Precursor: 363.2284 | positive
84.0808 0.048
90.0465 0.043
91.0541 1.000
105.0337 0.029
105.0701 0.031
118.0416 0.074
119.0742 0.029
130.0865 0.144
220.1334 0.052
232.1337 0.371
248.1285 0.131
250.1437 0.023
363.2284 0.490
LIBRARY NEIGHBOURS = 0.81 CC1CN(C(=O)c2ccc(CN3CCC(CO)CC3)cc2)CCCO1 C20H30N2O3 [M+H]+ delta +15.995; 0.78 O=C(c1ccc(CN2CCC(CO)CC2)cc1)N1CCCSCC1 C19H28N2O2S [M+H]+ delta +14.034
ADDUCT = [M+H]+
CANDIDATE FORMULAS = C20H30N2O4 (+1.6 ppm), C23H29F3 (-2.8 ppm), C14H31N6O3P (+4.4 ppm), C20H33ClF2O (+6.4 ppm), C16H32FN4O2P (-9.8 ppm); 32 CHNOPSFCl formulas within 10 ppm
FORMULA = C20H30N2O4
FRAGMENTS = 232.1337 C14H18NO2+; 130.0865 C6H12NO2+; 91.0541 C7H7+
GROUPS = carboxylic acid, amide, tertiary amine, benzene ring, morpholine
SMILES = CCC(C)N(CC(=O)O)C(=O)c1ccc(CN2CC(C)OC(C)C2)cc1
INSTRUMENT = Bruker timsTOF Pro 2
COLLISION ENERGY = stepped 20/40/60 eV
CCS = 198.0
